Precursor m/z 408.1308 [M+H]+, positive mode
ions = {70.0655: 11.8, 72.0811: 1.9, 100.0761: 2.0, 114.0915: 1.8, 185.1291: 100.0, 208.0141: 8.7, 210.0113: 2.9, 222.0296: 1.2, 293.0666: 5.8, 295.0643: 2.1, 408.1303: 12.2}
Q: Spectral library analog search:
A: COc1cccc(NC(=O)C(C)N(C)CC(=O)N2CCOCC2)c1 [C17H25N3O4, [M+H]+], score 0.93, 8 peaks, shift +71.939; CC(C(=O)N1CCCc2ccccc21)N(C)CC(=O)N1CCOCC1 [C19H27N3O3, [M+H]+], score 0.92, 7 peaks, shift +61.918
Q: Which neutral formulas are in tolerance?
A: C12H27ClN3O8P (+2.7 ppm), C17H21ClF3N3O3 (+2.9 ppm), C13H17F4N9S (-7.0 ppm); 162 CHNOPSFCl formulas within 10 ppm
Q: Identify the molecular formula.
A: C17H21ClF3N3O3
Q: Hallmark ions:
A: 100.0761 = methylene-morpholinium
Q: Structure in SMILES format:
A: CC(C(=O)Nc1ccc(Cl)c(C(F)(F)F)c1)N(C)CC(=O)N1CCOCC1
Q: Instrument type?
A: Bruker timsTOF Pro 2
Q: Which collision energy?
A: stepped 20/40/60 eV
Q: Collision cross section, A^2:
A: 199.2
